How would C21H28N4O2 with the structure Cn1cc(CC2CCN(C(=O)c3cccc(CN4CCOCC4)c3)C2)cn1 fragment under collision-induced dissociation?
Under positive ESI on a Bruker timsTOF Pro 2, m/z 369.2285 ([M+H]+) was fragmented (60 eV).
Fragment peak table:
* [65.0400:3]
* [77.0395:3]
* [79.0554:2]
* [81.0459:2]
* [91.0549:100]
* [95.0610:3]
* [103.0549:4]
* [105.0706:15]
* [119.0499:54]
* [130.0657:2]
* [133.0654:5]
* [144.0819:3]
* [156.0689:3]
* [160.0765:11]
* [170.0841:2]
* [185.1080:5]
* [199.0877:2]
Collision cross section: 181.0
